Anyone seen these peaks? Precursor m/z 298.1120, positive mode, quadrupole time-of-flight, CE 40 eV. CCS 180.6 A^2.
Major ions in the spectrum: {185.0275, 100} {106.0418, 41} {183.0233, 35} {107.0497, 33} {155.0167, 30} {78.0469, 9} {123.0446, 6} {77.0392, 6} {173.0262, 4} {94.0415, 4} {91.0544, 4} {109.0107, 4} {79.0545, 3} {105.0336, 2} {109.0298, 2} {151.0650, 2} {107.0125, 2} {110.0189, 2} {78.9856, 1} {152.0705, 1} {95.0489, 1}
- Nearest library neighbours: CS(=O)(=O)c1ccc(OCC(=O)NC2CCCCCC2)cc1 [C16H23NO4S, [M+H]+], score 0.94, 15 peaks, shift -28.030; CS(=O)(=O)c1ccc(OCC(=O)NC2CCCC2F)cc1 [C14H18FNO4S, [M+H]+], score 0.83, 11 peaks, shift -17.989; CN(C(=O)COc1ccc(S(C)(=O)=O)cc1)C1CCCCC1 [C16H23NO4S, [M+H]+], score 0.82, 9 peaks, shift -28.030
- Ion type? [M+H]+
- Candidate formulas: C7H16F5N5S (+0.2 ppm), C12H16FN5OS (-4.2 ppm), C14H19NO4S (+4.2 ppm), C11H23NO4S2 (-7.2 ppm); 31 CHNOPSFCl formulas within 10 ppm
- Suggest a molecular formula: C14H19NO4S
- Precursor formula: C14H20NO4S+
- Anything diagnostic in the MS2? 77.0392 = phenyl
- SMILES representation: CS(=O)(=O)c1ccc(OCC(=O)NC2CCCC2)cc1
